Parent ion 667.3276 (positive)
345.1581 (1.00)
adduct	[2M+Na]+
formula	C20H22N2O2
precursor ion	C40H44N4NaO4+
fragments	345.1581 C20H22N2NaO2+
instrument	Bruker timsTOF Pro 2
collision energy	20 eV
ccs	255.6
